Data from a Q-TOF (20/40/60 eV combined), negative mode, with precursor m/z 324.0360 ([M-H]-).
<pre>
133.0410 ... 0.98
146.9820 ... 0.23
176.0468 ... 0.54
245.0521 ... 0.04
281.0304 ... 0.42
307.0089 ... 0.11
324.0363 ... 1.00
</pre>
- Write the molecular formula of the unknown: C14H10ClF2N3O2
- Identify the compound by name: N-[3-(carbamoylamino)phenyl]-2-chloro-4,5-difluorobenzamide
- Structure, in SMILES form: NC(=O)Nc1cccc(NC(=O)c2cc(F)c(F)cc2Cl)c1
